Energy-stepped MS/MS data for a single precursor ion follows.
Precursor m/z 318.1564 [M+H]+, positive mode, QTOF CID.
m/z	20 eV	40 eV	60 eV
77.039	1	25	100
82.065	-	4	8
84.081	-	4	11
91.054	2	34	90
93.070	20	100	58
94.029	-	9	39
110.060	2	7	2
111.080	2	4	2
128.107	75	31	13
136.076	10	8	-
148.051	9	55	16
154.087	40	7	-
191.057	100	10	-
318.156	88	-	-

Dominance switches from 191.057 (C8H7N4O2+) to 77.039 (C6H5+) across the collision energy range.
formula	C15H19N5O3
smiles	O=C(NCc1nc(-c2ccco2)n[nH]1)N1C2CCC1CC(O)C2
